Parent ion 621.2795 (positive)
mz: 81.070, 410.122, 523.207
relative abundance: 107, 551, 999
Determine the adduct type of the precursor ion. [M+H]+. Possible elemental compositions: C39H36N6S (0.0 ppm), C33H35F3N6O3 (-0.1 ppm), C29H39F6N4O2P (+1.2 ppm), C27H46ClN4O8P (-3.2 ppm); 323 CHNOPSFCl formulas within 5 ppm. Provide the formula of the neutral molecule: C33H35F3N6O3. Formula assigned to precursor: C33H36F3N6O3+. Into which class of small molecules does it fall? Organoheterocyclic compounds / Benzimidazoles. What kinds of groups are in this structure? amide, alcohol, benzene ring, imidazole, pyrazole, trifluoromethyl. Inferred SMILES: CC(C)CCNC(=O)c1ccc2c(c1)nc(Nc1n[nH]c3ccc(-c4ccccc4OC(F)(F)F)cc13)n2C1CCC(O)CC1. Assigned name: IRAK inhibitor 4. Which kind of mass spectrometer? Orbitrap ID-X. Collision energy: NCE 45.
